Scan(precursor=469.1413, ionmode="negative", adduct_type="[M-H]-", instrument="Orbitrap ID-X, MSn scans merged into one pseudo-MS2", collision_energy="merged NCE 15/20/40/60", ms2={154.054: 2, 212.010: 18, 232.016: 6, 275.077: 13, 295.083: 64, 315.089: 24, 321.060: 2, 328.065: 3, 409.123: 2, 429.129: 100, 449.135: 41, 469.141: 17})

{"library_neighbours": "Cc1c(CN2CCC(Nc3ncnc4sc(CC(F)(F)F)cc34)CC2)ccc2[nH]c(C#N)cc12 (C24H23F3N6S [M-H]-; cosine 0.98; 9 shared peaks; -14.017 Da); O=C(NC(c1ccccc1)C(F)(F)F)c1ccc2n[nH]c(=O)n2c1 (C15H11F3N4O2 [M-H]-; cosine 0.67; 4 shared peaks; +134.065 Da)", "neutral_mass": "470.1501", "formula": "C23H21F3N6S", "precursor_ion": "C23H20F3N6S-", "fragments": "449.135 C23H19F2N6S-; 429.129 C23H18FN6S-; 295.083 C13H13F2N4S-", "class": "Thienopyrimidines", "smiles": "N#Cc1cc2cc(CN3CCC(Nc4ncnc5sc(CC(F)(F)F)cc45)CC3)ccc2[nH]1"}
